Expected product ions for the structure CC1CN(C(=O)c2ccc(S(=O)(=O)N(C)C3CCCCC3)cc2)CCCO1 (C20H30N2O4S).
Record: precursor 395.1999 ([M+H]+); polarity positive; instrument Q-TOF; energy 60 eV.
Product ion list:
134.0611 100 C8H8NO+
105.0342 53 C7H5O+
77.0396 36 C6H5+
121.0298 24
106.0659 23 C7H8N+
198.0240 19
216.1391 13
79.0548 8 C6H7+
93.0339 6 C6H5O+
122.0607 6 C7H8NO+
104.0267 4 C7H4O+
219.1265 4 C13H17NO2+
78.0018 3 CH4NOS+
83.0859 3 C6H11+
75.0234 3 C6H3+
Ion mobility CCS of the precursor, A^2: 202.7
